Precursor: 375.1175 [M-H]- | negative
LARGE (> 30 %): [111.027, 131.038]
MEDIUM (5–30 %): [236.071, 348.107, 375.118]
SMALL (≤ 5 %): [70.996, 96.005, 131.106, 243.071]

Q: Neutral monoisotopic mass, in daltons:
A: 376.1245
Q: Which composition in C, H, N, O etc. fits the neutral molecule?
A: C22H20N2O2S
Q: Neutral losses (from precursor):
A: CHN (hydrogen cyanide) to 348.107
Q: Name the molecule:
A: N-(2-{[4-(cyanomethyl)phenoxy]methyl}phenyl)-4,5-dimethylthiophene-2-carboxamide
Q: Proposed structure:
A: Cc1cc(C(=O)Nc2ccccc2COc2ccc(CC#N)cc2)sc1C
Q: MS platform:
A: Bruker timsTOF Pro 2
Q: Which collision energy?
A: stepped 20/40/60 eV
Q: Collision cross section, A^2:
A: 203.3
